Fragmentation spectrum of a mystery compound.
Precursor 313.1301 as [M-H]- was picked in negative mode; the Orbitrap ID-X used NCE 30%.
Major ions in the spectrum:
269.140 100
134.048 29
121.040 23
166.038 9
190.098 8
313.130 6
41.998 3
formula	C16H18N4O3
smiles	Cn1cc(C2CC(C(=O)O)CN(C(=O)c3ccncc3)C2)cn1
